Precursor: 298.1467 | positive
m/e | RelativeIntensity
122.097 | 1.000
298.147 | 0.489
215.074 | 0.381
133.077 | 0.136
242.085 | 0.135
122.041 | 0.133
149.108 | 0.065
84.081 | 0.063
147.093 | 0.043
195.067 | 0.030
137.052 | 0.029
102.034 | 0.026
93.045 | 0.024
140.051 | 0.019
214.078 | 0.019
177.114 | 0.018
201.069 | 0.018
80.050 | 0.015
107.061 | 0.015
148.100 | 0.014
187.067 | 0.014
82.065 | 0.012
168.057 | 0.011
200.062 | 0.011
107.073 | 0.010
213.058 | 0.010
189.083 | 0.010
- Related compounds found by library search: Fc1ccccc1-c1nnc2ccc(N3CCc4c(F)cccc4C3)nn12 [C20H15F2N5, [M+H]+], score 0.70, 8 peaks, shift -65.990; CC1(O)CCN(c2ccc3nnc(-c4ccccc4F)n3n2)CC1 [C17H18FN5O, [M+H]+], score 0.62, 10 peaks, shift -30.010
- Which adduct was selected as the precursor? [M+H]+
- Which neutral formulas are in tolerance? C13H25F2NS2 (-0.8 ppm), C16H16FN5 (+1.5 ppm), C8H23N7OS2 (-3.8 ppm); 24 CHNOPSFCl formulas within 10 ppm
- Composition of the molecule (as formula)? C16H16FN5
- Interpreted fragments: 242.085 C12H9FN5+; 215.074 C11H8FN4+; 84.081 C5H10N+
- Predicted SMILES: CC1CCN(c2ccc3nnc(-c4ccccc4F)n3n2)C1
- Which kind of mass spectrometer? Bruker timsTOF Pro 2
- Which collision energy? 40 eV
- Collision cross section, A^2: 165.6
